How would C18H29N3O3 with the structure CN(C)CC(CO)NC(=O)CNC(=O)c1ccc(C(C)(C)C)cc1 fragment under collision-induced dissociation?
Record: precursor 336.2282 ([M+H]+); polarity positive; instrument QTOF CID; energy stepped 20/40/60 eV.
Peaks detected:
91.0546   8%; 102.0916   6% "C5H12NO+"; 105.0702   9%; 118.0780   11% "C9H10+"; 119.1183   6% "C5H15N2O+"; 133.1016   5% "C10H13+"; 146.0732   13%; 161.0968   100% "C11H13O+"; 291.1705   13% "C16H23N2O3+"; 336.2286   70% "C18H30N3O3+"
